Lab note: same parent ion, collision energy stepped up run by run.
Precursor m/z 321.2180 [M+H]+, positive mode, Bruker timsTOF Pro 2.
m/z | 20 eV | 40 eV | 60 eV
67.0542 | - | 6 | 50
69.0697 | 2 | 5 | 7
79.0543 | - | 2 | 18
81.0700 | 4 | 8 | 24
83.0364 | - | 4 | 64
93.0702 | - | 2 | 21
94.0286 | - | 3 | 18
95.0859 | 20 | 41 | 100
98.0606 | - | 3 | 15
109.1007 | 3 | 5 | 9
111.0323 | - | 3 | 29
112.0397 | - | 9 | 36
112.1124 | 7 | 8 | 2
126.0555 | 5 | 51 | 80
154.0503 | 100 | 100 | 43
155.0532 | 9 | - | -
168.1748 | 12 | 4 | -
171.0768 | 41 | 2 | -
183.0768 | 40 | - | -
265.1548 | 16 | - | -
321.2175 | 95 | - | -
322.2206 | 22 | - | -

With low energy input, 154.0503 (C7H8NO3+) is the prominent product ion; with high energy input, 95.0859 (C7H11+) is.
1. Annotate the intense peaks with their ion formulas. 265.1548 C14H21N2O3+, 183.0768 C8H11N2O3+, 171.0768 C7H11N2O3+, 168.1748 C11H22N+, 154.0503 C7H8NO3+, 126.0555 C6H8NO2+, 112.0397 C5H6NO2+, 111.0323 C5H5NO2+
2. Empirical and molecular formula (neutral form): C18H28N2O3
3. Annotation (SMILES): COc1cc(CCC(=O)N2CC3(CCCCC3)C2C(C)C)on1
